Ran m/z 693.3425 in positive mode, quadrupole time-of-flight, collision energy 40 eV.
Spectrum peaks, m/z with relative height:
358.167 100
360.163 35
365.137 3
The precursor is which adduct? [2M+Na]+. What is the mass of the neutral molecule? 335.1764. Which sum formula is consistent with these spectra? C18H26ClN3O.
